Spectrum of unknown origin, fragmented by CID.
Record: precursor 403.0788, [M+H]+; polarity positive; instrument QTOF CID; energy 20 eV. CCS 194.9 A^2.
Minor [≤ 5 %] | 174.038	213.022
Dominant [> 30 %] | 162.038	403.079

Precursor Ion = C19H19N2O4S2+
Formula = C19H18N2O4S2
Rdbe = 12
Groups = sulfonamide; benzene ring; thiazole
Smiles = s1c(C2CN(S(=O)(=O)c3ccc4c(c3)OCCCO4)C2)nc2ccccc12
